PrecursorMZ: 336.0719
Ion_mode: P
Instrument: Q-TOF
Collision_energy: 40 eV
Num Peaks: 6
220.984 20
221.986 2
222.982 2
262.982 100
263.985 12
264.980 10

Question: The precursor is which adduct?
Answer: [M+H]+
Question: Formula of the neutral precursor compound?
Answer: C15H18BrN3O
Question: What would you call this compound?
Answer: 1-[(7-bromoquinolin-6-yl)methyl]-3-methyl-3-(propan-2-yl)urea
Question: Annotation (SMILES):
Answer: CC(C)N(C)C(=O)NCc1cc2cccnc2cc1Br
